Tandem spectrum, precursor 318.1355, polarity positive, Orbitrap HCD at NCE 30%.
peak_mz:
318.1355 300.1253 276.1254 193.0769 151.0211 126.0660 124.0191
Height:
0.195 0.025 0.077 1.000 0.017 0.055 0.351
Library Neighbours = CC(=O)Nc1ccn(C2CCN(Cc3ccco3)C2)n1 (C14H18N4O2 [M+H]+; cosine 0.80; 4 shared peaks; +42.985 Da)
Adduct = [M+H]+
Formula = C15H16FN5O2
Smiles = CC(=O)Nc1cnn(C2CCN(C(=O)c3ccncc3F)C2)c1
